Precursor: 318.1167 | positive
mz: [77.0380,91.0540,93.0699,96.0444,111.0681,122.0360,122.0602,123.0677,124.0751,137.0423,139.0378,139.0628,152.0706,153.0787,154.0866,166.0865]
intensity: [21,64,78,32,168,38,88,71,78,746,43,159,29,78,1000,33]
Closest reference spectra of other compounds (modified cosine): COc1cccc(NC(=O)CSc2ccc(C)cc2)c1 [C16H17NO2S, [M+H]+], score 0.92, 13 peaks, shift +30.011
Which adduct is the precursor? [M+H]+
Which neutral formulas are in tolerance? C17H19NO3S (+2.7 ppm), C12H20ClN5OS (+5.4 ppm), C10H13F6N5 (+6.0 ppm); 48 CHNOPSFCl formulas within 10 ppm
Empirical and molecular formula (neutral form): C17H19NO3S
Tentative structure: COc1cc(NC(=O)CSc2ccc(C)cc2)cc(OC)c1
Which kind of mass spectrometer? Bruker timsTOF Pro 2
Collision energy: 40 eV
Collision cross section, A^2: 174.8
